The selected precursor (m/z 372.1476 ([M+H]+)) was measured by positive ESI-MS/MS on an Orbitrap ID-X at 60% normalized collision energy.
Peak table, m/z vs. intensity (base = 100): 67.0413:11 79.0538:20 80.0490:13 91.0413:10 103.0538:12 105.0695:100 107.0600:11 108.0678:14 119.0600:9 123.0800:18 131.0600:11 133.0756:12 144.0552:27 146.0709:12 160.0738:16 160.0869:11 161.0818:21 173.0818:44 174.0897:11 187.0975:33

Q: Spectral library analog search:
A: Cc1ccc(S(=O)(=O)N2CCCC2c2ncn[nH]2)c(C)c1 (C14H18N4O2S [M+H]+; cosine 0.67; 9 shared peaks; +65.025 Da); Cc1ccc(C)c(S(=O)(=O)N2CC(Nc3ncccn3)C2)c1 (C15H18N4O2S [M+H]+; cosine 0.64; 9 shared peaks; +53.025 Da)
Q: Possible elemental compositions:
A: C13H21F4N5OS (+0.1 ppm), C14H26FNO7S (-2.9 ppm), C18H21N5O2S (-3.4 ppm), C12H20F3N5O5 (-3.6 ppm); 39 CHNOPSFCl formulas within 5 ppm
Q: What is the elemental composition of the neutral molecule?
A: C18H21N5O2S
Q: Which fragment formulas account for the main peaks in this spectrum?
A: 187.0975 C10H11N4+; 173.0818 C9H9N4+; 105.0695 C8H9+
Q: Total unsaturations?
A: 11
Q: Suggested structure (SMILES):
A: Cc1ccc(C)c(S(=O)(=O)NCCNc2ccc(-n3cccc3)nn2)c1
